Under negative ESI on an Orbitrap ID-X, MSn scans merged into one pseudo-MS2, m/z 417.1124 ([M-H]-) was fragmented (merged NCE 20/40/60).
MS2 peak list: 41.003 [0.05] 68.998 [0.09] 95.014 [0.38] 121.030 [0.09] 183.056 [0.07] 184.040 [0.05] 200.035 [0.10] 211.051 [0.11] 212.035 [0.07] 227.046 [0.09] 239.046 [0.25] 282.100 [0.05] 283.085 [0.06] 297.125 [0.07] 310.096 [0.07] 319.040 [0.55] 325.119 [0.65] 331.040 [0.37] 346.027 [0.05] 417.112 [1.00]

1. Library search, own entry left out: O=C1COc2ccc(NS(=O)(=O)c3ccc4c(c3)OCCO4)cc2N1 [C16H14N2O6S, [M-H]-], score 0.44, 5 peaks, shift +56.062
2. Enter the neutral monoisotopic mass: 418.1199
3. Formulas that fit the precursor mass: C20H22N2O6S (-0.4 ppm), C23H18F4O3 (+1.1 ppm), C23H27ClOS2 (+1.2 ppm), C20H20ClFN4O3 (-2.7 ppm), C16H24ClFN6S2 (+4.9 ppm); 114 CHNOPSFCl formulas within 5 ppm
4. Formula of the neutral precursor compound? C20H22N2O6S
5. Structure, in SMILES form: COc1cc(NS(=O)(=O)c2ccc3c(c2)OCCO3)ccc1N1CCCCC1=O
